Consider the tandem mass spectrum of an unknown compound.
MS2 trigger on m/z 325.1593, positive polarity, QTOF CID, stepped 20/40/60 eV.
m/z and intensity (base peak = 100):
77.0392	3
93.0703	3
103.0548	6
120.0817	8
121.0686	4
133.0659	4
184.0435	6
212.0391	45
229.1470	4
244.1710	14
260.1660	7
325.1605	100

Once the [M+H]+ adduct is accounted for, M = 325.1593 - 1.0073 = 324.1520 Da.
With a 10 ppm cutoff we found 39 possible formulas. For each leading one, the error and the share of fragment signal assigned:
C16H22ClFN4 +1.0 ppm, 70%
C9H24N8OS2 +1.8 ppm, 63%
C14H18F2N6O +3.1 ppm, 76%
C16H24N2O3S +3.9 ppm, 100%
Under C16H24N2O3S, m/z 244.1710 reads as C16H22NO+; under C14H18F2N6O it has no valid formula.
Of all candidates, C16H24N2O3S explains the product ions best (+3.9 ppm, RDBE 6).
Fragments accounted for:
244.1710 C16H22NO+, loss of H3NO2S
212.0391 C9H10NO3S+, loss of C7H15N
184.0435 C8H10NO2S+, loss of C8H15NO
120.0817 C8H10N+, loss of C8H15NO3S
103.0548 C8H7+, loss of C8H18N2O3S
Result: 3,4-dimethyl-5-(2-methylazepane-1-carbonyl)benzene-1-sulfonamide | C16H24N2O3S | Cc1cc(S(N)(=O)=O)cc(C(=O)N2CCCCCC2C)c1C
